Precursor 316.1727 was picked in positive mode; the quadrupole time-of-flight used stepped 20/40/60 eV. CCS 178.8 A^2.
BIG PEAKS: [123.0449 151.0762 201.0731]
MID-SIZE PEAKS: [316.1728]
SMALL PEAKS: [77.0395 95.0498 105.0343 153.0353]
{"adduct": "[M+H]+", "formula": "C16H23F2NO3", "fragments": "201.0731 C10H11F2O2+", "name": "[(1R,3S)-3-({[4-(difluoromethoxy)-3-ethoxyphenyl]methyl}amino)cyclopentyl]methanol", "smiles": "CCOc1cc(CNC2CCC(CO)C2)ccc1OC(F)F"}
